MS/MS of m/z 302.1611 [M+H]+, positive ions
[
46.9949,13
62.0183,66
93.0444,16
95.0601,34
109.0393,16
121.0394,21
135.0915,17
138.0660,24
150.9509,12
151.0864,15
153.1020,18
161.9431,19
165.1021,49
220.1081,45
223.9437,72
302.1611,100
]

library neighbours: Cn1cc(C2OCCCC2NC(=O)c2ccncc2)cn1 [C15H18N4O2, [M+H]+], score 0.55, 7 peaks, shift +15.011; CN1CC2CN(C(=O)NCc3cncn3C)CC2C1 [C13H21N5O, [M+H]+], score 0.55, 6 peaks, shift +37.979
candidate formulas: C15H19N5O2 (-0.2 ppm), C11H24FNO7 (+0.5 ppm), C7H21ClFN9O (-1.1 ppm); 12 CHNOPSFCl formulas within 5 ppm
formula: C15H19N5O2
fragments: 220.1081 C11H14N3O2+, 165.1021 C9H13N2O+, 153.1020 C8H13N2O+, 138.0660 C6H8N3O+, 135.0915 C8H11N2+, 121.0394 C6H5N2O+, 95.0601 C5H7N2+, 93.0444 C5H5N2+
groups: amide; pyrazole
smiles: C(NC(=O)c1ccnnc1C)C1(c2cnn(C)c2)CCCO1
instrument: Orbitrap ID-X
collision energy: stepped or merged NCE 20/30/60
